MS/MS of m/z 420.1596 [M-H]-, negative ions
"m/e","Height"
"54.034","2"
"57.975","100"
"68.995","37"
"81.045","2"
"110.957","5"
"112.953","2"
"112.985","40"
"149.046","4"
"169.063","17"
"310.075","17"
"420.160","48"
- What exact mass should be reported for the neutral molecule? 421.1685
- Chemical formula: C21H23N7OS
- Assign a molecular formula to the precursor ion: C21H22N7OS-
- Fragmentation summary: 310.075 C15H12N5OS-
- Suggested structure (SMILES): c12nc(-c3cccc(C)c3)c(NC(=O)c3ccnn3C)n1nc(N1CCCCC1)s2
- Which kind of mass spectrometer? Orbitrap ID-X
- CE: stepped or merged NCE 20/45/60
